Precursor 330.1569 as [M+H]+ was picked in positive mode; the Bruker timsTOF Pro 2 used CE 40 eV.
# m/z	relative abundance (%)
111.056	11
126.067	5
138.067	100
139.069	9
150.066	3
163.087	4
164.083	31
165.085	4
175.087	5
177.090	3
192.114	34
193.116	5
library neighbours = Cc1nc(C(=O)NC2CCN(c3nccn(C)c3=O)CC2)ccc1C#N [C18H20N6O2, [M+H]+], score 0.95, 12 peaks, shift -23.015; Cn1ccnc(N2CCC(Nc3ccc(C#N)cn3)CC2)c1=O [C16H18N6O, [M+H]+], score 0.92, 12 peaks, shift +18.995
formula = C16H19N5O3
name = 3-hydroxy-N-[1-(4-methyl-3-oxo-3,4-dihydropyrazin-2-yl)piperidin-4-yl]pyridine-2-carboxamide
smiles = Cn1ccnc(N2CCC(NC(=O)c3ncccc3O)CC2)c1=O
